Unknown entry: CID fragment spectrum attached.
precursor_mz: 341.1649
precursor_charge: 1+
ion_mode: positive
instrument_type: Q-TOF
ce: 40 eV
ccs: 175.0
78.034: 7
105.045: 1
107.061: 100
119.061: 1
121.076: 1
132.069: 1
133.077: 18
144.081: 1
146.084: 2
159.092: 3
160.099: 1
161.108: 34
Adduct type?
[M+H]+
Neutral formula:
C15H24N4O3S
Which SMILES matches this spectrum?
CN(C1CCN(c2ccccn2)CC1)S(=O)(=O)N1CCOCC1
